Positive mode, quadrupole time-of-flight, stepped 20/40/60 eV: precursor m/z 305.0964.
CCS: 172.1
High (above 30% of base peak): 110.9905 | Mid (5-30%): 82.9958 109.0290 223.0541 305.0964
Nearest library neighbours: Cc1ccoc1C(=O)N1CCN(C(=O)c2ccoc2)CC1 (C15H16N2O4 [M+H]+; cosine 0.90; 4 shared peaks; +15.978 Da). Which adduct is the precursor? [M+H]+. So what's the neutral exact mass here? 304.0882. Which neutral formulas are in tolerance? C10H11F3N6O2 (-1.4 ppm), C9H15F3N2O6 (+3.0 ppm), C15H16N2O3S (+3.2 ppm), C15H16F4S (-5.8 ppm), C15H19ClF2S (+8.9 ppm); 60 CHNOPSFCl formulas within 10 ppm. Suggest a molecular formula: C15H16N2O3S. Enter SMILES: Cc1ccc(C(=O)N2CCN(C(=O)c3ccsc3)CC2)o1.
